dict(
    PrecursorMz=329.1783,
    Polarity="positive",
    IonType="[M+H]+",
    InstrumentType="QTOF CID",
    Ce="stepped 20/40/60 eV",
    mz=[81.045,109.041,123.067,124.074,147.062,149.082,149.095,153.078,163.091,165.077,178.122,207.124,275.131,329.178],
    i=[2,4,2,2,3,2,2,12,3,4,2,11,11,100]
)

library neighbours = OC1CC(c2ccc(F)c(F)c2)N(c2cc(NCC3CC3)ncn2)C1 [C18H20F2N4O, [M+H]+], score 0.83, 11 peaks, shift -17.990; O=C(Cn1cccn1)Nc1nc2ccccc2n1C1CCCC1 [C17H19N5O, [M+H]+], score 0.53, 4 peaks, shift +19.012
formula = C18H21FN4O
fragments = 275.131 C14H16FN4O+; 207.124 C10H15N4O+; 153.078 C6H9N4O+
rdbe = 10
smiles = n1cnc(N2CC(O)CC2c2cccc(F)c2)cc1NCC1CC1
